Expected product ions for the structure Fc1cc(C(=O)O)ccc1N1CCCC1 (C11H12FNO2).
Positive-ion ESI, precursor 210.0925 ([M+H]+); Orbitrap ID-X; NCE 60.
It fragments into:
55.0540 43
65.0382 642
77.0382 41
95.0488 75
121.0282 84
124.0555 50
168.0456 999
